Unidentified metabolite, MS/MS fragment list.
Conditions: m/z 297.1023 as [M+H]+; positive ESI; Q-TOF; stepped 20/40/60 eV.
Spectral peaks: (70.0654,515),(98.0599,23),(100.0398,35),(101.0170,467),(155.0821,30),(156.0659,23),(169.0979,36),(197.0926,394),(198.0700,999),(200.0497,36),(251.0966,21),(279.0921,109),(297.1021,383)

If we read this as [M+H]+, the neutral should be 297.1023 - 1.0073 = 296.0950 Da.
Considering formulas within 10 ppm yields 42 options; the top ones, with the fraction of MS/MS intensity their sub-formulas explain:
C9H17FN4O4S -1.5 ppm, 97%
C12H16N4O3S +2.4 ppm, 97%
C7H17ClN8OS +5.3 ppm, 93%
C7H14F2N8OS -9.8 ppm, 93%
Fragment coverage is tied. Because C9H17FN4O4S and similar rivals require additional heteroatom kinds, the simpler C12H16N4O3S is chosen (+2.4 ppm; RDBE 7).
The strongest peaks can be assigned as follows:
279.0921 C12H15N4O2S+, loss of water (H2O)
198.0700 C8H12N3OS+, loss of C4H5NO2
197.0926 C9H13N2O3+, loss of C3H4N2S
169.0979 C8H13N2O2+, loss of C4H4N2OS
101.0170 C3H5N2S+, loss of C9H12N2O3
100.0398 C4H6NO2+, loss of C8H11N3OS
70.0654 C4H8N+, loss of C8H9N3O3S; pyrrolinium (proline/pyrrolidine immonium)
Substructure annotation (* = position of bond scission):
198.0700 *N1CCCC1C(=O)Nc1nccs1
197.0926 *C(=O)C1CCCN1C(=O)CNC(C)=O
169.0979 *C1CCCN1C(=O)CNC(C)=O
101.0170 *Nc1nccs1
Final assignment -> 1-(2-acetamidoacetyl)-N-(1,3-thiazol-2-yl)pyrrolidine-2-carboxamide, C12H16N4O3S, CC(=O)NCC(=O)N1CCCC1C(=O)Nc1nccs1
Stereochemical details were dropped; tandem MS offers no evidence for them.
